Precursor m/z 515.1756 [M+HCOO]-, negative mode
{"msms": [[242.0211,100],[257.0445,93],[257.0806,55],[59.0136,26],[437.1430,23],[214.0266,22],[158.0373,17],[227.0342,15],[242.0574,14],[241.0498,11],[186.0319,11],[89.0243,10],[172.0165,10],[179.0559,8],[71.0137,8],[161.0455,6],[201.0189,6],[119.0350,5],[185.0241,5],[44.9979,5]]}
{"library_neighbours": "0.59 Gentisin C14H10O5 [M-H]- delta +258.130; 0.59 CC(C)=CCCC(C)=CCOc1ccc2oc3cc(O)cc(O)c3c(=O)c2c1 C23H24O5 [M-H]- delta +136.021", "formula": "C22H30O11", "precursor_ion": "C23H31O13-", "fragments": "437.1430 C21H25O10-, 257.0806 C15H13O4-, 59.0136 C2H3O2-", "class": "Fatty Acyls / Fatty acyl glycosides", "np_class": "Shikimates and Phenylpropanoids / Coumarins / Simple coumarins", "smiles": "COc1cc2oc(=O)ccc2c(OC)c1CC(O)C(C)(C)OC1OC(CO)C(O)C(O)C1O", "instrument": "Orbitrap ID-X, MSn scans merged into one pseudo-MS2", "collision_energy": "NCE 15/20/40/60 merged"}
